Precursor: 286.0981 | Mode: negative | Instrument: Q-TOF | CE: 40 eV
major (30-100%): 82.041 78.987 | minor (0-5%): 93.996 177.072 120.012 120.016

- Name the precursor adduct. [M-H]-
- Uncharged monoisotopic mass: 287.1052
- Fragment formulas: 93.996 CH4NO2S-, 82.041 C3H4N3-, 78.987 CH3O2S-
- Peak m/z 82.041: C3H4N3-
- Product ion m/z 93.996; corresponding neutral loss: C9H12N4O
- What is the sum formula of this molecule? C10H17N5O3S
- Groups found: sulfonamide, urea, piperidine, pyrazole
- Which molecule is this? 1-(1-methanesulfonylpiperidin-4-yl)-3-(1H-pyrazol-4-yl)urea
- 2D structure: CS(=O)(=O)N1CCC(NC(=O)Nc2cn[nH]c2)CC1
